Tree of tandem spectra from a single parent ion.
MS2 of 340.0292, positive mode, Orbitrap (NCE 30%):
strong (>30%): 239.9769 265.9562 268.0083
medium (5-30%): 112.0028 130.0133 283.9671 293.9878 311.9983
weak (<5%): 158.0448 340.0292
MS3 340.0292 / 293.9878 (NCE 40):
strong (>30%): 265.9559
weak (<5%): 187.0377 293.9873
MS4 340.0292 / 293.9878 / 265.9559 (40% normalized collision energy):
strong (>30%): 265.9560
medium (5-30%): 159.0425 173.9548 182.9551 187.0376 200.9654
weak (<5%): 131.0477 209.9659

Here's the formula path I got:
C13H15BrN3O3+, minus C2H6O gives C11H9BrN3O2+, minus C2H4 gives C9H5BrN3O2+
1. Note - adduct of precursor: [M+H]+
2. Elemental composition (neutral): C13H14BrN3O3
3. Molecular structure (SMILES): CCOc1nc(C(=O)N(CC)c2ccc(Br)cn2)co1
